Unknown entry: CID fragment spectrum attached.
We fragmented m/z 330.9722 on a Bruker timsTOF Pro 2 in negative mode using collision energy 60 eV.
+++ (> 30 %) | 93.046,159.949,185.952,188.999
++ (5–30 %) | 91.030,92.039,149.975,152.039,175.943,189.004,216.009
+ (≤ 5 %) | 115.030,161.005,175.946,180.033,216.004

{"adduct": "[M-H]-", "precursor_ion": "C12H9Cl2N2O3S-", "formula": "C12H10Cl2N2O3S", "groups": "methoxy; aniline nitrogen; sulfonamide; benzene ring; pyridine; aryl chloride", "name": "2,5-dichloro-4-methoxy-N-(pyridin-3-yl)benzene-1-sulfonamide", "smiles": "COc1cc(Cl)c(S(=O)(=O)Nc2cccnc2)cc1Cl"}
